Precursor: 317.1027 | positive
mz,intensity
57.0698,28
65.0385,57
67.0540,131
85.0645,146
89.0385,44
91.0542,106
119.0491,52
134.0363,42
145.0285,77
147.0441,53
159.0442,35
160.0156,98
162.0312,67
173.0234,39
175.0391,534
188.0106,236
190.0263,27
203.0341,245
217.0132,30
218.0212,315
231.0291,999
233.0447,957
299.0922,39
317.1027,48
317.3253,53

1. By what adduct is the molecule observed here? [M+H]+
2. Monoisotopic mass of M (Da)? 316.0947
3. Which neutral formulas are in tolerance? C17H16O6 (+2.3 ppm), C12H23Cl2FN2S (+3.5 ppm), C15H21FO2S2 (-4.0 ppm), C11H17FN6S2 (+4.5 ppm); 31 CHNOPSFCl formulas within 5 ppm
4. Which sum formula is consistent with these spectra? C17H16O6
5. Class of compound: Coumarins and derivatives / Furanocoumarins
6. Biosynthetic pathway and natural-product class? Shikimates and Phenylpropanoids > Coumarins > Furocoumarins
7. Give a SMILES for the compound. COc1c2ccoc2c(OCC2OC2(C)C)c2oc(=O)ccc12
8. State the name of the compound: Byakangelicol
9. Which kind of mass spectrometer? Orbitrap ID-X
10. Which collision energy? NCE 15/20/60 merged
